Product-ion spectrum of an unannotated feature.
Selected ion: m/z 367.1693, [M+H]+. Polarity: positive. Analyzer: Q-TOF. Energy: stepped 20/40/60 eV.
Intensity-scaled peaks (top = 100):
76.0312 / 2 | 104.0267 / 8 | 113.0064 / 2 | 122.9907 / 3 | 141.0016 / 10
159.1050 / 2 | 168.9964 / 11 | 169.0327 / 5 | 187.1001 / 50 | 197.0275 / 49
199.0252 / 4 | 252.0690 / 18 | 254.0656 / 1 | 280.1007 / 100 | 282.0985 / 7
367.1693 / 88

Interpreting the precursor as [M+H]+ gives M = 367.1693 - 1.0073, i.e. 366.1620 Da.
Accurate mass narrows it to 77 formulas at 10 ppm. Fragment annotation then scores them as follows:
C18H26N2O4S +1.9 ppm, 95%
C13H27ClN6O2S +4.2 ppm, 94%
C19H19FN6O +4.3 ppm, 86%
Scoring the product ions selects C18H26N2O4S (mass error +1.9 ppm, RDBE 7).
Explained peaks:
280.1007 C14H18NO3S+, loss of morpholine (C4H9NO)
252.0690 C12H14NO3S+, loss of C6H13NO
197.0275 C9H9O3S+, loss of C9H18N2O
187.1001 C12H13NO+, loss of C6H14NO3S
168.9964 C7H5O3S+, loss of C11H22N2O
We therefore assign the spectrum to CCS(=O)(=O)c1cccc(C(=O)N2CCCC2CN2CCOCC2)c1, a compound of formula C18H26N2O4S.
